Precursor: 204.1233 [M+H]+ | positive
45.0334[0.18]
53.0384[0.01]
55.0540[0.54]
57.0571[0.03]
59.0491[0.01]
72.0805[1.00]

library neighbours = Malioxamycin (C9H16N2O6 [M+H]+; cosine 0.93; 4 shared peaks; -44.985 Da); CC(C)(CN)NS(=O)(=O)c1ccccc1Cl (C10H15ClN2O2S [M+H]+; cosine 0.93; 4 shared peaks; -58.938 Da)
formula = C9H17NO4
groups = ester; amide; alcohol; methoxy
smiles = O=C(NC(C(=O)OC)C(C)C)C(C)O
name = methyl 2-(2-hydroxypropanoylamino)-3-methylbutanoate
instrument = Orbitrap ID-X
collision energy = NCE 60
